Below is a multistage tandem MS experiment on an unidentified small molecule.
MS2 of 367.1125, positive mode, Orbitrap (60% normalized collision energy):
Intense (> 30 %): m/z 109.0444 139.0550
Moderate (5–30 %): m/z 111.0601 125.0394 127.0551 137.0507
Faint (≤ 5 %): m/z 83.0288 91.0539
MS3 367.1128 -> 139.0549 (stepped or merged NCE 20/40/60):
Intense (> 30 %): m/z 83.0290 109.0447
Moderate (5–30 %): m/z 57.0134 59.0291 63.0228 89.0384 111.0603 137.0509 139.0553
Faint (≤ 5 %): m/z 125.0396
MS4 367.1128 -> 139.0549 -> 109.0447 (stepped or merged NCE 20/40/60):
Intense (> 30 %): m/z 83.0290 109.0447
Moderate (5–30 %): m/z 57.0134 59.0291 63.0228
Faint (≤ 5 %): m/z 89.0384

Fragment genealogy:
C17H20FN2O4S+ -(C9H12N2O3S)-> C8H8FO+ -(CH2O)-> C7H6F+
ADDUCT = [M+H]+
FORMULA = C17H19FN2O4S
SMILES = COc1ccc(Cn2cccc(S(=O)(=O)N3CCCC3)c2=O)cc1F
NAME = 1-[(3-FLUORO-4-METHOXYPHENYL)METHYL]-3-(PYRROLIDINE-1-SULFONYL)-1,2-DIHYDROPYRIDIN-2-ONE
